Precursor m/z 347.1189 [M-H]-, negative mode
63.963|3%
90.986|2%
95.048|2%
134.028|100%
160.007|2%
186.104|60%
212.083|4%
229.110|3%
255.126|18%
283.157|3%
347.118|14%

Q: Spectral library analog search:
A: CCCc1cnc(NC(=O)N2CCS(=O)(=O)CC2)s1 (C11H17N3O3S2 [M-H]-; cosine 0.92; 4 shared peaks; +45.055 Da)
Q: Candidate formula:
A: C16H20N4O3S
Q: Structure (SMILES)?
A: Cc1ccc(-n2nc(NC(=O)N3CCS(=O)(=O)CC3)cc2C)cc1
Q: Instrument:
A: Bruker timsTOF Pro 2
Q: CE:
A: 20/40/60 eV combined
Q: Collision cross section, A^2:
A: 193.0
